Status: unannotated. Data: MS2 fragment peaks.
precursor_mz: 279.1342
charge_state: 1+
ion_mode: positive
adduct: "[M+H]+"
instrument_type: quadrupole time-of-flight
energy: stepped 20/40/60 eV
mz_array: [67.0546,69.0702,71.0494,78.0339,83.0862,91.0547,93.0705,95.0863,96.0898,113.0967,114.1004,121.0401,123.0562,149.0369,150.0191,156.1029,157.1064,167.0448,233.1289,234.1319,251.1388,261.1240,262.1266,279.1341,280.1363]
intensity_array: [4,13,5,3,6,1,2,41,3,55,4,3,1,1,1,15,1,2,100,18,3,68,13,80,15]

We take [M+H]+, so the intact neutral weighs 279.1342 - 1.0073 = 278.1269 Da.
Q: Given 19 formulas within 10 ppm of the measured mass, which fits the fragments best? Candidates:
C14H18N2O4 +1.0 ppm, 85%
C11H19FN2O5 -3.2 ppm, 83%
C9H19ClN6O2 +4.0 ppm, 84%
C8H19N6O3P +4.7 ppm, 85%
Candidate C14H18N2O4 preferred (+1.0 ppm, RDBE 7); candidates such as C8H19N6O3P achieve the same coverage only with more heteroatom kinds.
Fragment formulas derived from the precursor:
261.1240 C14H17N2O3+, loss of water (H2O)
233.1289 C13H17N2O2+, loss of formic acid (or H2O + CO) (CH2O2)
156.1029 C8H14NO2+, loss of C6H5NO2
113.0967 C7H13O+, loss of C7H6N2O3
95.0863 C7H11+, loss of C7H8N2O4
Substructures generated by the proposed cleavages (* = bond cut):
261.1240 *C(=O)c1ccc(C(=O)NC(C)C2CCOCC2)cn1
233.1289 *c1ccc(C(=O)NC(C)C2CCOCC2)cn1
156.1029 *C(=O)NC(C)C1CCOCC1
113.0967 *C(C)C1CCOCC1
The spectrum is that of 5-{[1-(oxan-4-yl)ethyl]carbamoyl}pyridine-2-carboxylic acid, C14H18N2O4, SMILES CC(NC(=O)c1ccc(C(=O)O)nc1)C1CCOCC1.
Because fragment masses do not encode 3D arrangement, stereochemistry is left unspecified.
